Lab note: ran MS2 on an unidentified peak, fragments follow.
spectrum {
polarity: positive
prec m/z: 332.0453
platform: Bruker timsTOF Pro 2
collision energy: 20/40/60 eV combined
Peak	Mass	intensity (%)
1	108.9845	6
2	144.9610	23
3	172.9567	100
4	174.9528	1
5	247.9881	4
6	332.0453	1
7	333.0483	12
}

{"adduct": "[M+H]+", "precursor_ion": "C14H16Cl2NO4+", "fragments": "247.9881 C9H8Cl2NO3+; 172.9567 C7H3Cl2O+; 144.9610 C6H3Cl2+; 108.9845 C6H2Cl+", "formula": "C14H15Cl2NO4", "rdbe": "7", "groups": "carboxylic acid, amide, benzene ring, aryl chloride", "smiles": "O=C(O)CN(C(=O)c1ccc(Cl)cc1Cl)C1CCOCC1", "name": "2-[1-(2,4-dichlorophenyl)-N-(oxan-4-yl)formamido]acetic acid"}
